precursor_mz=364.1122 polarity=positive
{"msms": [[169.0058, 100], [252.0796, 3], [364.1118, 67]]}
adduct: [M+H]+
formula: C19H19ClFNO3
precursor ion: C19H20ClFNO3+
smiles: COc1ccc(Cl)cc1C(=O)N1CCC(Oc2cccc(F)c2)CC1
name: 1-(5-chloro-2-methoxybenzoyl)-4-(3-fluorophenoxy)piperidine
instrument: Bruker timsTOF Pro 2
collision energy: 20 eV
ccs: 187.4
